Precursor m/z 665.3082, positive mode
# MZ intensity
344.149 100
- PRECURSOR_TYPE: [2M+Na]+
- Mass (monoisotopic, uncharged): 321.1590
- Formula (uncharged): C18H19N5O
- Which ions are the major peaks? 344.149 C18H19N5NaO+
- Instrument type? Bruker timsTOF Pro 2
- Energy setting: 20 eV
- Collision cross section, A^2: 270.7
